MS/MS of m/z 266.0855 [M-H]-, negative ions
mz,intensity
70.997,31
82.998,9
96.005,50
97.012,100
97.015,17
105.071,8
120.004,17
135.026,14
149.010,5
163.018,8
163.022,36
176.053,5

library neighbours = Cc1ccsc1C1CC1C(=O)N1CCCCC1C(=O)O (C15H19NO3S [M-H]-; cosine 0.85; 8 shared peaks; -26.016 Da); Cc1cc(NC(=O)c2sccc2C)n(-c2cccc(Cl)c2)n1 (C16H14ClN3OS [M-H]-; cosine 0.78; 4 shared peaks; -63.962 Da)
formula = C13H17NO3S
groups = carboxylic acid, amide, thiophene
name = 2-{N-ethyl-1-[2-(3-methylthiophen-2-yl)cyclopropyl]formamido}acetic acid
smiles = CCN(CC(=O)O)C(=O)C1CC1c1sccc1C
instrument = Bruker timsTOF Pro 2
collision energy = 60 eV
ccs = 164.0
